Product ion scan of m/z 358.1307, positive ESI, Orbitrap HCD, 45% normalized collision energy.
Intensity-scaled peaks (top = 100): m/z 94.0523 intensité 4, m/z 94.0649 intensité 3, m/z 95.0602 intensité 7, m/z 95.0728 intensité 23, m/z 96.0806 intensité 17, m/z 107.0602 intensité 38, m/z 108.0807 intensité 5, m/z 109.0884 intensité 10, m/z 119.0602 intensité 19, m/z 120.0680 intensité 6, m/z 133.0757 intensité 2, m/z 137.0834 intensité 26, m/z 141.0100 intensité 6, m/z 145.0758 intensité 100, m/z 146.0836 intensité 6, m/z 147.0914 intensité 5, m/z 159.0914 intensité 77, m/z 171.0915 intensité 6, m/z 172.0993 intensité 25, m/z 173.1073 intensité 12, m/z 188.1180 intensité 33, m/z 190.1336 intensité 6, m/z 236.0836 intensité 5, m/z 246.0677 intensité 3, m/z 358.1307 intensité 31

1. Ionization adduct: [M+H]+
2. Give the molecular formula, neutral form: C19H20ClN3O2
3. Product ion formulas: 188.1180 C11H14N3+; 172.0993 C11H12N2+; 159.0914 C10H11N2+; 145.0758 C9H9N2+; 119.0602 C7H7N2+; 107.0602 C6H7N2+; 96.0806 C6H10N+; 95.0728 C6H9N+
4. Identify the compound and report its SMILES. O=C(COc1ccc(Cl)cc1)N1CCC2CN(c3ccccn3)CC21
5. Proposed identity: 2-(4-chlorophenoxy)-1-[5-(pyridin-2-yl)-octahydropyrrolo[3,4-b]pyrrol-1-yl]ethan-1-one
